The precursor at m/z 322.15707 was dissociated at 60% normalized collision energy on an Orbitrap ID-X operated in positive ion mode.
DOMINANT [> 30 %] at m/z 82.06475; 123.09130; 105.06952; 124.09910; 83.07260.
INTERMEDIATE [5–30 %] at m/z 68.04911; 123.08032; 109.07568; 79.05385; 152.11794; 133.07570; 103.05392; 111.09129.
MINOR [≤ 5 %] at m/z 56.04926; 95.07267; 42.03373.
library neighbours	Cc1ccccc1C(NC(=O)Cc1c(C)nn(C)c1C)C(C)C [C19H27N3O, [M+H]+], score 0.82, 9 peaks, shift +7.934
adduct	[M+H]+
formula	C16H23N3O2S
smiles	Cc1ccc(C)c(S(=O)(=O)N(C)Cc2c(C)nn(C)c2C)c1
name	N,2,5-trimethyl-N-[(1,3,5-trimethyl-1H-pyrazol-4-yl)methyl]benzenesulfonamide
